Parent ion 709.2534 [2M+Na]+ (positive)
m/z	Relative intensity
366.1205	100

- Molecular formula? C13H21N5O4S
- Fragment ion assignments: 366.1205 C13H21N5NaO4S+
- MS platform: Bruker timsTOF Pro 2
- Energy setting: 40 eV
- CCS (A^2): 246.6
